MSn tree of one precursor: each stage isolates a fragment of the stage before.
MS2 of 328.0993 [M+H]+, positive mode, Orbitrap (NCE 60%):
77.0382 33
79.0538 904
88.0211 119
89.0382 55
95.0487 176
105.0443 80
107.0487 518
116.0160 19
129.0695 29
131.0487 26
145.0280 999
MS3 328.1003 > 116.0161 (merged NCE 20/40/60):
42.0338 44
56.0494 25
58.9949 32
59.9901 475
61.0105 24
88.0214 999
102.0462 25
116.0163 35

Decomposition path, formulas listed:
C18H18NO3S+ -(C14H12O2)-> C4H6NOS+
- Anyone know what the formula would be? C18H17NO3S
- Which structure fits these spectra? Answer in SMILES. O=C(c1cc2ccccc2o1)N1CCSC(c2ccco2)CC1
